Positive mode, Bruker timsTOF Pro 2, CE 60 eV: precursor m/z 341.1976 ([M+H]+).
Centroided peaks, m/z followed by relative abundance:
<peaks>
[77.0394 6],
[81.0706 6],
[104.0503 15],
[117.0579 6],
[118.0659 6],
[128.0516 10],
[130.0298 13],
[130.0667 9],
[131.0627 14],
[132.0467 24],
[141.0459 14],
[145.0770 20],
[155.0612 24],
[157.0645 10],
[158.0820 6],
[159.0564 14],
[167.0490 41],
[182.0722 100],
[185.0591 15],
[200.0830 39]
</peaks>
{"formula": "C19H24N4O2", "smiles": "c1ccc(-c2nn(C)cc2NC(=O)N2CCOC3(CCCC3)C2)cc1"}
